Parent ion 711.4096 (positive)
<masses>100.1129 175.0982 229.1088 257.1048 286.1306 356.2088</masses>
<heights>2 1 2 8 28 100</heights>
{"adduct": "[2M+H]+", "formula": "C19H25N5O2", "fragments": "356.2088 C19H26N5O2+; 286.1306 C14H16N5O2+; 257.1048 C13H13N4O2+", "smiles": "C(C)C(CC)N1CC(C(=O)Nc2cnn(Cc3ccncc3)c2)CC1=O", "instrument": "Bruker timsTOF Pro 2", "collision_energy": "stepped 20/40/60 eV", "ccs": "258.6"}
